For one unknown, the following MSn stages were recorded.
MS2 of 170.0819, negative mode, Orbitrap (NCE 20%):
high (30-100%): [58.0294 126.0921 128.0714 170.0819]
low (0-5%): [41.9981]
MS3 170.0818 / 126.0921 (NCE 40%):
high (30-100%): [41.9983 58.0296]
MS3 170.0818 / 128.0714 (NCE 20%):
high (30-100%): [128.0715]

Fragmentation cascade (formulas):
C8H12NO3-, minus CO2 gives C7H12NO-
C8H12NO3-, minus C2H2O gives C6H10NO2-
Question: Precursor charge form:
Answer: [M-H]-
Question: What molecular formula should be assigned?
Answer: C8H13NO3
Question: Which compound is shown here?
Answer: 1-acetyl-3-methylpyrrolidine-3-carboxylic acid
Question: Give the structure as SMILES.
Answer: N1(C(C)=O)CCC(C)(C(=O)O)C1
